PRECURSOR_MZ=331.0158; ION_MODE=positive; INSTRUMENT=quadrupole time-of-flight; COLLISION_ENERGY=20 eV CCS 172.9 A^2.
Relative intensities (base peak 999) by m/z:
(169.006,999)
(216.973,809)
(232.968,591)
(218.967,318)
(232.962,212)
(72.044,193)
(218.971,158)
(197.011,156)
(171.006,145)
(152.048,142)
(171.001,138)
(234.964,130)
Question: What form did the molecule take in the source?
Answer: [M+H]+
Question: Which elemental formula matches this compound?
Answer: C12H11ClN2O5S
Question: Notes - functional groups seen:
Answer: carboxylic acid, sulfonamide, benzene ring, aryl chloride
Question: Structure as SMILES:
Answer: O=S(=O)(Nc1cnoc1C)c1cc(Cl)c(C)c(C(=O)O)c1
